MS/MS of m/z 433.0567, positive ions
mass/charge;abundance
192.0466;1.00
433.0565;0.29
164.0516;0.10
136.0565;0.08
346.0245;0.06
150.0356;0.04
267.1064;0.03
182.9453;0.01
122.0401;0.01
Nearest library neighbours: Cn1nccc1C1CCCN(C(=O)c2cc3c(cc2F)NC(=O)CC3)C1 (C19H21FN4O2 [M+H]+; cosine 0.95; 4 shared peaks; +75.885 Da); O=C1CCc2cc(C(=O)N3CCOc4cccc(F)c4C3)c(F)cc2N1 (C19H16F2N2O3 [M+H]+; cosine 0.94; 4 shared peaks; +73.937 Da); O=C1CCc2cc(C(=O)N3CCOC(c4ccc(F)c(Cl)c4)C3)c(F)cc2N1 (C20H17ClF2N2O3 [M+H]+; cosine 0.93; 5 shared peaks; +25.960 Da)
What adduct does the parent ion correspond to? [M+H]+
What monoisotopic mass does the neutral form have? 432.0485
Candidate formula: C20H18BrFN2O3
Major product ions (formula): 192.0466 C10H7FNO2+, 164.0516 C9H7FNO+, 136.0565 C8H7FN+
Connectivity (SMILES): O=C1CCc2cc(C(=O)N3CCOC(c4ccccc4Br)C3)c(F)cc2N1
Q: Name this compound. 6-[2-(2-bromophenyl)morpholine-4-carbonyl]-7-fluoro-1,2,3,4-tetrahydroquinolin-2-one
Instrument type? Bruker timsTOF Pro 2
Which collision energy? stepped 20/40/60 eV
CCS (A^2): 195.8
